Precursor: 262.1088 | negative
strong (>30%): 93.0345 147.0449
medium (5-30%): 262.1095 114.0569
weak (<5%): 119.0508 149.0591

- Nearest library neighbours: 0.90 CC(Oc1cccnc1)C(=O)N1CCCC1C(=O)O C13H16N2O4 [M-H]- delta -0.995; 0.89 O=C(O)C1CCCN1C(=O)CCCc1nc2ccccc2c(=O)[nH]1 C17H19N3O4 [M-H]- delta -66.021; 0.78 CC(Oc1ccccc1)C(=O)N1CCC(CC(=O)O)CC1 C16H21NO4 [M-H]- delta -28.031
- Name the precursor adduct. [M-H]-
- Chemical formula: C14H17NO4
- Contained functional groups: carboxylic acid; amide; benzene ring; pyrrolidine
- Inferred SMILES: O=C(O)C1CCCN1C(=O)C(C)Oc1ccccc1
- What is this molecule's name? (2R)-1-(2-phenoxypropanoyl)pyrrolidine-2-carboxylic acid
- Instrument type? Bruker timsTOF Pro 2
- Collision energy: 20 eV
- CCS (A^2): 162.5
